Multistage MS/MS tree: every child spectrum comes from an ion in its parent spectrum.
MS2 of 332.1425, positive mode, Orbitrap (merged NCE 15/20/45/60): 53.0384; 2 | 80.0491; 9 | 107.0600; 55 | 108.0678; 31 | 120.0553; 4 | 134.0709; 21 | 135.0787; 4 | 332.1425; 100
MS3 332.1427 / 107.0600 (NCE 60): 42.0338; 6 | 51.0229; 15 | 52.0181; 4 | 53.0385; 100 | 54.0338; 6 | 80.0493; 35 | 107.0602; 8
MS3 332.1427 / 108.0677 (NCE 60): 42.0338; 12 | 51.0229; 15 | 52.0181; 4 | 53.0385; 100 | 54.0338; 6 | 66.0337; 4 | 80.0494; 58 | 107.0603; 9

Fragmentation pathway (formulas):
C17H22N3O2S+, minus C11H15NO2S gives C6H7N2+
C17H22N3O2S+, minus C11H14NO2S gives C6H8N2+
adduct: [M+H]+
formula: C17H21N3O2S
smiles: Cc1cc(C)c(C)c(S(=O)(=O)N2CCc3ncncc3C2)c1C
